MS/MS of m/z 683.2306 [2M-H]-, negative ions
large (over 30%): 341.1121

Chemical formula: C16H17F3N2O3. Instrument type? Bruker timsTOF Pro 2. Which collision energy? 20 eV. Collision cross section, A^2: 252.0.
